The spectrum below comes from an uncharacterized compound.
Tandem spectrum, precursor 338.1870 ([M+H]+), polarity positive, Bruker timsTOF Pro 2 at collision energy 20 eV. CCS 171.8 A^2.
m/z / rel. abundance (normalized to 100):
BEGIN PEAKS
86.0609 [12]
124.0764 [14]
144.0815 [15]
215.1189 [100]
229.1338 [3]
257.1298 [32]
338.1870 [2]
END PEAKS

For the [M+H]+ case the neutral comes to 338.1870 - 1.0073 = 337.1797 Da.
Within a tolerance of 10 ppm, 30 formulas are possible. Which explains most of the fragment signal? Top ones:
C11H25FN7O2P +1.7 ppm, 85%
C20H23N3O2 +2.1 ppm, 91%
C10H21F2N9O2 +3.3 ppm, 85%
C10H24FN9OS -3.4 ppm, 85%
C12H27N5O4S +4.0 ppm, 85%
Highest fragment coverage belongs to C20H23N3O2, which deviates by +2.1 ppm and has RDBE 11.
MS2 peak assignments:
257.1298 C15H17N2O2+, loss of C5H7N
229.1338 C14H17N2O+, loss of C6H7NO
215.1189 C13H15N2O+, loss of C7H9NO
144.0815 C10H10N+, loss of C10H14N2O2
124.0764 C7H10NO+, loss of C13H14N2O
86.0609 C4H8NO+, loss of C16H16N2O
Bond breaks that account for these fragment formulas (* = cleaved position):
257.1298 *C1COCCN1C(=O)Cc1c[nH]c2c(C)cccc12
215.1189 *CCN(*)C(=O)Cc1c[nH]c2c(C)cccc12
144.0815 *Cc1c[nH]c2c(C)cccc12
124.0764 *OCC(*)c1cccn1C
We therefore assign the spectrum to Cc1cccc2c(CC(=O)N3CCOCC3c3cccn3C)c[nH]c12, a compound of formula C20H23N3O2.
